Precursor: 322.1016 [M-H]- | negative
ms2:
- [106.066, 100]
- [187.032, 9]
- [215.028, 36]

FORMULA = C18H17N3OS
RDBE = 12
SMILES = Cc1cccc(NC(=O)NCc2cncc(-c3ccsc3)c2)c1
INSTRUMENT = Orbitrap ID-X
COLLISION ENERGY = stepped or merged NCE 20/30/60
